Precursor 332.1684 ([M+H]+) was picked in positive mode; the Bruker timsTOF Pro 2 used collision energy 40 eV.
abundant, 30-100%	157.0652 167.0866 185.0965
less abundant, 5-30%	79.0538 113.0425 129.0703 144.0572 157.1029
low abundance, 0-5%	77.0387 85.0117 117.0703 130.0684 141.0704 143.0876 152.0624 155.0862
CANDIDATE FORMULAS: C19H25NO2S (+1.6 ppm), C15H25NO7 (-6.0 ppm), C14H23F2N5S (-9.4 ppm); 39 CHNOPSFCl formulas within 10 ppm
FORMULA: C19H25NO2S
FRAGMENTS: 185.0965 C13H13O+, 167.0866 C13H11+, 157.0652 C11H9O+, 129.0703 C10H9+, 113.0425 C6H9S+
SMILES: O=C(NCC1(O)CCSCC1)C1CC12CCCc1ccccc12
